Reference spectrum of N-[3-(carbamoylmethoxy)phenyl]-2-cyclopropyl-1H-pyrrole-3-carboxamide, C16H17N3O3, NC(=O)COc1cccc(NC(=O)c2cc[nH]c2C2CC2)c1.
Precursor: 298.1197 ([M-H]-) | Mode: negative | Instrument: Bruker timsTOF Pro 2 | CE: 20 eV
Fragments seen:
298.1199 , 999 = C16H16N3O3-; 191.0460 , 668 = C9H7N2O3-; 106.0665 , 596 = C7H8N-; 133.0403 , 294 = C7H5N2O-; 165.0669 , 240 = C8H9N2O2-; 107.0631 , 131 = C6H7N2-; 241.0985 , 75 = C14H13N2O2-; 134.0244 , 45 = C7H4NO2-; 240.1155 , 32 = C14H14N3O-
